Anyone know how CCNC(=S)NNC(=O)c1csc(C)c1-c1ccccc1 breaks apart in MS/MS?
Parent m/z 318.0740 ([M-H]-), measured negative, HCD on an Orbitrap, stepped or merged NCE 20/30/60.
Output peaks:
41.9980 2
57.0089 7
57.9751 7
69.0453 6
71.9782 8
101.0174 11
172.0344 2
173.0423 7
213.0487 3
231.0592 100
273.0154 8
284.0858 8
318.0727 42
